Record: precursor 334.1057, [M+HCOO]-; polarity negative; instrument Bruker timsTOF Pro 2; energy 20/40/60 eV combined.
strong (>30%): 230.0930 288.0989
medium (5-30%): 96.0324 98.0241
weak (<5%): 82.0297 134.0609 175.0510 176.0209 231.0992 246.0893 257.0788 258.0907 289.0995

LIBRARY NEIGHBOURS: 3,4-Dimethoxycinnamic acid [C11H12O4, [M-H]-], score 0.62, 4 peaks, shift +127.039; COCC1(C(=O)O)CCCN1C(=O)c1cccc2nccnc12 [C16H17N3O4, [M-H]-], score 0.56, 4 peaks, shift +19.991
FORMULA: C14H15N3O4
GROUPS: amide, benzene ring
SMILES: Cc1cc(OCC(=O)NCc2cccc(C(N)=O)c2)no1
NAME: 3-({2-[(5-methyl-1,2-oxazol-3-yl)oxy]acetamido}methyl)benzamide
